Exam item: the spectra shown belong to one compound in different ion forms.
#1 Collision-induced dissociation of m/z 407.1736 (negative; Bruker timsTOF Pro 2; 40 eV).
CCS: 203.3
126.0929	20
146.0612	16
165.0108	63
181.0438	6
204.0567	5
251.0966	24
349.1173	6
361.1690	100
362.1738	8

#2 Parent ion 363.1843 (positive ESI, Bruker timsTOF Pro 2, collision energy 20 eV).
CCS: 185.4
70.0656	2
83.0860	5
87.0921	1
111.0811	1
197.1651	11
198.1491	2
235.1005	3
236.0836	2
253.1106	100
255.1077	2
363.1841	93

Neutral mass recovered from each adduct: 362.1754 from 407.1736 as [M+HCOO]-; 362.1770 from 363.1843 as [M+H]+.
Q: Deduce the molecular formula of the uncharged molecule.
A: C20H27ClN2O2
Q: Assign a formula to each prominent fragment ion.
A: from the [M+H]+ precursor, 253.1106 C13H18ClN2O+; 235.1005 C13H16ClN2+; 197.1651 C11H21N2O+; 83.0860 C6H11+
Q: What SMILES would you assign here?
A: O=C(CCc1ccccc1Cl)NC1CCN(C(=O)C2CCCCC2)C1
